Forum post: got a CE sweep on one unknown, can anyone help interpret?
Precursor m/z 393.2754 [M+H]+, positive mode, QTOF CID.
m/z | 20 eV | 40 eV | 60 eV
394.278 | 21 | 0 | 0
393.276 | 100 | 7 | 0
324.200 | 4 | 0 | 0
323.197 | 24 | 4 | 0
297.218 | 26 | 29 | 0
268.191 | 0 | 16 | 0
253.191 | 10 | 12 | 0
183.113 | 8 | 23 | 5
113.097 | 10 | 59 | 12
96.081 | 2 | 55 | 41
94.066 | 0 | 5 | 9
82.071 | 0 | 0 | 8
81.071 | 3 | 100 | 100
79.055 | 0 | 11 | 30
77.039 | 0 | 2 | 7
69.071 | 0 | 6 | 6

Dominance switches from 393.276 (C22H37N2O4+) to 81.071 (C6H9+) across the collision energy range.
- Fragment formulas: 323.197 C17H27N2O4+, 297.218 C16H29N2O3+, 268.191 C15H26NO3+, 253.191 C14H25N2O2+, 183.113 C9H15N2O2+, 113.097 C7H13O+, 96.081 C6H10N+, 81.071 C6H9+
- Formula: C22H36N2O4
- Suggested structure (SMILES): COC(C(=O)N1CCOC2(CCN(C(=O)C(C)C3CC3)CC2)C1)C1CCCC1
- Library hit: 1-[4-(2-cyclopentyl-2-methoxyacetyl)-1-oxa-4,9-diazaspiro[5.5]undecan-9-yl]-2-cyclopropylpropan-1-one
